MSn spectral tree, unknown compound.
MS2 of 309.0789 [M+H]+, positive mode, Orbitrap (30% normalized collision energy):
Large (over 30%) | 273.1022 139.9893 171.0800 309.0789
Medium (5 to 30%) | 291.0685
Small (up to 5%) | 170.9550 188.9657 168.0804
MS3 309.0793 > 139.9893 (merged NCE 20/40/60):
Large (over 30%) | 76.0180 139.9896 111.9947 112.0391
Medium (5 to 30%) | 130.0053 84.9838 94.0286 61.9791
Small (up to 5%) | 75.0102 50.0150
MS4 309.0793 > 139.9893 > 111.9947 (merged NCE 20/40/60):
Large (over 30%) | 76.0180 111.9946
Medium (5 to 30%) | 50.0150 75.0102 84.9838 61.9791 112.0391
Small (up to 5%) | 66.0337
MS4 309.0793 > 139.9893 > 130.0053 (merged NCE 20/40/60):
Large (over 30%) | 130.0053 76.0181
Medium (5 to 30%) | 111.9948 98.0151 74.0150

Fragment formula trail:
C18H14ClN2O+ -(C12H11N)-> C6H3ClNO+ -(CO)-> C5H3ClN+
Top-ranked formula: C18H13ClN2O
Best-matching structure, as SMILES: O=C(Nc1ccc2c3c(cccc13)CC2)c1cccnc1Cl
